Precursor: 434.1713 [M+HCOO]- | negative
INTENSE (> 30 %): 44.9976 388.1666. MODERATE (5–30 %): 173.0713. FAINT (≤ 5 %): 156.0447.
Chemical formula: C23H23N3O3. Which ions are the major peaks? 388.1666 C23H22N3O3-, 173.0713 C10H9N2O-, 156.0447 C10H6NO-. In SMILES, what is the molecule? O=C1COCC(CC2CN(C(=O)Cn3ccc4ccccc43)c3ccccc32)N1. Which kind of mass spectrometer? Orbitrap ID-X. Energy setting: 20% (normalized).
